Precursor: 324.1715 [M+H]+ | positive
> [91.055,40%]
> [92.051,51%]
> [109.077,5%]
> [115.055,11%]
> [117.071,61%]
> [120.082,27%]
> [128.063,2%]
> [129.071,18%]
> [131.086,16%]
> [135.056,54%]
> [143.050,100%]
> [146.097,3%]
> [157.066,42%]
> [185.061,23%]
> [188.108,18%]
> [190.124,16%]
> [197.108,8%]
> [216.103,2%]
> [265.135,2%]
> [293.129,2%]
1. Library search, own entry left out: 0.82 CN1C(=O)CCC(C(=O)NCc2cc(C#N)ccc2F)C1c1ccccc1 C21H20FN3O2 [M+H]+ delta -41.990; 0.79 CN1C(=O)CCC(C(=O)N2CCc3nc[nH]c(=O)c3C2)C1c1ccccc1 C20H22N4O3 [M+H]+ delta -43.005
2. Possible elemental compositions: C19H21N3O2 (+2.6 ppm), C14H27FNO4P (-6.0 ppm), C12H26FN5S2 (+8.8 ppm); 29 CHNOPSFCl formulas within 10 ppm
3. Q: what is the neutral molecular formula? C19H21N3O2
4. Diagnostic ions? 91.055 = benzyl/tropylium
5. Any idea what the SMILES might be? CN1C(=O)CCC(C(=O)NCc2cccnc2)C1c1ccccc1
6. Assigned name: 1-methyl-6-oxo-2-phenyl-N-[(pyridin-3-yl)methyl]piperidine-3-carboxamide
7. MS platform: Bruker timsTOF Pro 2
8. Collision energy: 40 eV
9. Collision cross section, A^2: 173.3
